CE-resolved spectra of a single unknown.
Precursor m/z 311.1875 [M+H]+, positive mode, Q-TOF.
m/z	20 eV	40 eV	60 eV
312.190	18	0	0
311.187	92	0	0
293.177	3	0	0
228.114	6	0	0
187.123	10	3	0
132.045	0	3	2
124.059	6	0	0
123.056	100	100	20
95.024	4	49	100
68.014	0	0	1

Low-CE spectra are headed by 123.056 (C6H7N2O+); high-CE spectra are headed by 95.024 (C4H3N2O+).
Top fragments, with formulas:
123.056 C6H7N2O+, 95.024 C4H3N2O+
From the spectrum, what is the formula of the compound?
C18H22N4O
Which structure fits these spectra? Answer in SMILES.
CCn1cc(C(=O)N2CC3CCCN3Cc3ccccc32)cn1
